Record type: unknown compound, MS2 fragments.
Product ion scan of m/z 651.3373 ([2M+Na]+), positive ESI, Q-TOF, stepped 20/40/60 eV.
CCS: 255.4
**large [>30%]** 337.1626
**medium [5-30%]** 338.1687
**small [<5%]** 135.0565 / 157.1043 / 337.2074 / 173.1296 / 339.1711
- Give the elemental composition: C17H22N4O2
- Deduced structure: COCC1(C(N)=O)CCCN1Cc1nccn1-c1ccccc1
- Compound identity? 2-(methoxymethyl)-1-[(1-phenyl-1H-imidazol-2-yl)methyl]pyrrolidine-2-carboxamide
